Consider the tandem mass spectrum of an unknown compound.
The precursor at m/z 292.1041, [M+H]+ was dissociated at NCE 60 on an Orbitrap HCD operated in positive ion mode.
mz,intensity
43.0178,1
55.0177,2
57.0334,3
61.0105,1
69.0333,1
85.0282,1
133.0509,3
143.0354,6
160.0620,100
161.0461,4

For [M+H]+ the neutral molecule weighs 292.1041 - 1.0073 = 291.0968.
At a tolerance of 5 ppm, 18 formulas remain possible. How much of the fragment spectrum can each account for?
C12H13N5O4 +0.2 ppm, 99%
C8H17F3N3O3P +3.0 ppm, 88%
C13H9N9 -4.4 ppm, 89%
C13H14FN5S +4.9 ppm, 90%
In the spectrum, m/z 161.0461 is attributed to C7H5N4O+ from C12H13N5O4, which C13H14FN5S cannot reproduce.
Fragment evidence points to C12H13N5O4; deviation +0.2 ppm, 9 rings plus double bonds.
Peak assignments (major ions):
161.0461 C7H5N4O+, loss of C5H9NO3
160.0620 C7H6N5+, loss of an anhydropentose (C5H8O4)
143.0354 C7H3N4+, loss of C5H11NO4
133.0509 C6H5N4+, loss of C6H9NO4
57.0334 C3H5O+, loss of C9H9N5O3
Substructure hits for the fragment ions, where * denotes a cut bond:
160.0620 *n1cc(C#N)c2c(N)ncnc21
143.0354 *c1ncnc2c1c(C#N)cn2*
133.0509 *c1cn(*)c2ncnc(N)c12
Where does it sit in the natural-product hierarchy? Carbohydrates / Nucleosides
Source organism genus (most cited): Streptomyces
The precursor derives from Toyocamycin (C12H13N5O4), SMILES N#Cc1cn(C2OC(CO)C(O)C2O)c2ncnc(N)c12.
